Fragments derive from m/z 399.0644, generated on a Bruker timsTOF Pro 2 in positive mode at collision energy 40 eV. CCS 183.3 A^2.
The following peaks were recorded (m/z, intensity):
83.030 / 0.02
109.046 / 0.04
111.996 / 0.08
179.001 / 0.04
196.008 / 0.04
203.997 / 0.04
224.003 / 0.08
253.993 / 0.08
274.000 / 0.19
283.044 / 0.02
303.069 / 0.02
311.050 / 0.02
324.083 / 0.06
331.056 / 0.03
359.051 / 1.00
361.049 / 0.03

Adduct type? [M+H]+
Assigned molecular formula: C17H11ClF4N4O
2D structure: Cc1ccc(F)c(NC(=O)c2cnn(-c3ncccc3Cl)c2C(F)(F)F)c1
